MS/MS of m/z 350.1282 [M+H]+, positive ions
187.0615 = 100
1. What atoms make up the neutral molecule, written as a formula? C15H19N5O3S
2. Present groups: amide, sulfone, pyridine, pyrazole
3. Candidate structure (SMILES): CCN(C(=O)c1cnn(-c2ccccn2)c1N)C1CCS(=O)(=O)C1
4. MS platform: Orbitrap ID-X
5. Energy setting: NCE 20%
